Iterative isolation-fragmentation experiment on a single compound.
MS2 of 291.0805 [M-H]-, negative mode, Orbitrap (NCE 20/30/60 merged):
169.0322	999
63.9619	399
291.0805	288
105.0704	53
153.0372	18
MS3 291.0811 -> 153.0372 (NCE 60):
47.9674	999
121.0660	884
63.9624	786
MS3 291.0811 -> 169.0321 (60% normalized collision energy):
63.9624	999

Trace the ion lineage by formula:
C14H15N2O3S- -(C6H6N2O2)-> C8H9OS-
C14H15N2O3S- -(C6H6N2O)-> C8H9O2S-
formula	C14H16N2O3S
smiles	Cc1ccc(S(=O)(=O)Nc2nocc2C2CC2)cc1C
